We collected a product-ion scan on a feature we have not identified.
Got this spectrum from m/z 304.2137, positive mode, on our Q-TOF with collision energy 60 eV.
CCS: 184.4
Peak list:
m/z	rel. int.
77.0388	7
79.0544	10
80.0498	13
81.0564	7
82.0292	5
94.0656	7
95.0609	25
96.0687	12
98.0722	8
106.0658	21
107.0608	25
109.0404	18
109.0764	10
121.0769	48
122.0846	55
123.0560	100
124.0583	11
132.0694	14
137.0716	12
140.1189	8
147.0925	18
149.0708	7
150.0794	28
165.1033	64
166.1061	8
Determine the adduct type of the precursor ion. [M+H]+. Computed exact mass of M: 303.2059. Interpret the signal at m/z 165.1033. C9H13N2O+. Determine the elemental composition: C16H25N5O. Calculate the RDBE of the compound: 7. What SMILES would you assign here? CCCc1cc(NC(=O)c2cn(C)nc2C(C)(C)C)n(C)n1. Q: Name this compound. 3-tert-butyl-1-methyl-N-(1-methyl-3-propyl-1H-pyrazol-5-yl)-1H-pyrazole-4-carboxamide.
